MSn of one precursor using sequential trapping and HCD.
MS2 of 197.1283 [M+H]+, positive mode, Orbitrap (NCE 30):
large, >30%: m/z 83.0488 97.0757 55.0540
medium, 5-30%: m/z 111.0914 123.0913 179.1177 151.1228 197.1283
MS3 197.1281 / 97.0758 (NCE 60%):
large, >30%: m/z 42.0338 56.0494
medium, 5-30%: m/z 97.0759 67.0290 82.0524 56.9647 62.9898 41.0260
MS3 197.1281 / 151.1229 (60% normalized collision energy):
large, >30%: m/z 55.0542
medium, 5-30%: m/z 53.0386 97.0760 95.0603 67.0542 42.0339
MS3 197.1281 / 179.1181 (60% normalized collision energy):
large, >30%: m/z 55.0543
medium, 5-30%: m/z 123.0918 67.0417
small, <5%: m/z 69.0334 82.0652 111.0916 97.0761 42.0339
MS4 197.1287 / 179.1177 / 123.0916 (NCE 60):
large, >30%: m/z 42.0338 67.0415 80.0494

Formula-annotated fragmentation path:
C10H17N2O2+, minus C5H8O2 gives C5H9N2+
C10H17N2O2+, minus CH2O2 gives C9H15N2+
C10H17N2O2+, minus H2O gives C10H15N2O+, minus C3H4O gives C7H11N2+
1. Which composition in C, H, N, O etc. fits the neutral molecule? C10H16N2O2
2. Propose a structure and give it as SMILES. Cc1cc(C)n(C(C)C(C)C(=O)O)n1
